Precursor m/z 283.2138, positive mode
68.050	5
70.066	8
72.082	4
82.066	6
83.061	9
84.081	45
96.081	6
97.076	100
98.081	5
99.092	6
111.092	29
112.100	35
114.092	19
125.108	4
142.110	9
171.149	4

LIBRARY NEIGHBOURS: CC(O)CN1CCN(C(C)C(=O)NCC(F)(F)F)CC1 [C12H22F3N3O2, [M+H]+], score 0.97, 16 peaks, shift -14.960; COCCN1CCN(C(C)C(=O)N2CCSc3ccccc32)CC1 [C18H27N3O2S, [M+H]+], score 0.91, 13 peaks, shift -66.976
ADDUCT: [M+H]+
CANDIDATE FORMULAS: C11H27FN4O3 (-0.7 ppm), C14H26N4O2 (+3.4 ppm), C9H27ClN8 (+6.4 ppm), C9H24F2N8 (-9.5 ppm)
FORMULA: C14H26N4O2
PRECURSOR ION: C14H27N4O2+
SMILES: CC(O)CN1CCN(C(C)C(=O)N(C)CCC#N)CC1
NAME: N-(2-cyanoethyl)-2-[4-(2-hydroxypropyl)piperazin-1-yl]-N-methylpropanamide
INSTRUMENT: Bruker timsTOF Pro 2
COLLISION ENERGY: 60 eV
CCS: 163.0
